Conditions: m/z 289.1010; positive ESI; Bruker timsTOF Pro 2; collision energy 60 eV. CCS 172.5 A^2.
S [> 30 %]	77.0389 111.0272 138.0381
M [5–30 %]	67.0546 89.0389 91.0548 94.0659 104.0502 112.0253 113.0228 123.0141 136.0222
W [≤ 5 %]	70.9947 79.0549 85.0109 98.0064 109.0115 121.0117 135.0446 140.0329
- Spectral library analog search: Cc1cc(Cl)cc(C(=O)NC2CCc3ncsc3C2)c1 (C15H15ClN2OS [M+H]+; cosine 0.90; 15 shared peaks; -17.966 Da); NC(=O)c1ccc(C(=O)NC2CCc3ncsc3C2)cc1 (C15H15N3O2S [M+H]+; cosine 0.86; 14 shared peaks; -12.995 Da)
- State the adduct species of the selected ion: [M+H]+
- Top-ranked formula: C15H16N2O2S
- Write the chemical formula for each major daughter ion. 138.0381 C7H8NS+; 111.0272 C6H7S+; 104.0502 C7H6N+; 89.0389 C7H5+; 77.0389 C6H5+
- Which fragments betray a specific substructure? 91.0548 = benzyl/tropylium; 77.0389 = phenyl
- What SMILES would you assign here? O=C(NC1CCc2ncsc2C1)c1cccc(CO)c1
